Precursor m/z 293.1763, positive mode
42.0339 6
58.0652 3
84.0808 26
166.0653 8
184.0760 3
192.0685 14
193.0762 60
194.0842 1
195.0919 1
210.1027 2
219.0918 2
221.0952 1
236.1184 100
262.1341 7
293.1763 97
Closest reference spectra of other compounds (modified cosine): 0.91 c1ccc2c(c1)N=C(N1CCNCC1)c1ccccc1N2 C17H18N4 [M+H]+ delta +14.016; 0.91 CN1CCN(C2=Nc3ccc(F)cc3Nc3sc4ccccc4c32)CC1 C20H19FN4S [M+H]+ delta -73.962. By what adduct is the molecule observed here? [M+H]+. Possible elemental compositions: C18H20N4 (+0.8 ppm), C10H21F5N4 (+1.3 ppm), C15H29FS2 (-1.5 ppm), C8H18F2N10 (+2.1 ppm), C15H21FN4O (-3.1 ppm); 7 CHNOPSFCl formulas within 5 ppm. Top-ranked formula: C18H20N4. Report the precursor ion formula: C18H21N4+. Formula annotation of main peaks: 236.1184 C15H14N3+, 193.0762 C13H9N2+, 84.0808 C5H10N+. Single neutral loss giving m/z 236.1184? C3H7N. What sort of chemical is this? Organoheterocyclic compounds > Benzodiazepines > Dibenzodiazepines. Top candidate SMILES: CN1CCN(C2=Nc3ccccc3Nc3ccccc32)CC1. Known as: Deschloroclozapine. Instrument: Orbitrap ID-X. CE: merged NCE 20/30/45/60.
